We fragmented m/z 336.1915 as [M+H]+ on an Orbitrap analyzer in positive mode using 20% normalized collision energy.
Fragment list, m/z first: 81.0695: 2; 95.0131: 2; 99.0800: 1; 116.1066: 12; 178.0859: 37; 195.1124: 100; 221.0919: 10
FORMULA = C17H25N3O4
SMILES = O=C(NC1CCC(O)CC1)NC1CCN(C(=O)c2ccco2)CC1
